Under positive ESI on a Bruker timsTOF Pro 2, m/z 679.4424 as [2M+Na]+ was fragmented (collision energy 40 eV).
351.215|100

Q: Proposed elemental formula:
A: C19H28N4O
Q: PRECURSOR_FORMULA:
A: C38H56N8NaO2+
Q: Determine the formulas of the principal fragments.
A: 351.215 C19H28N4NaO+
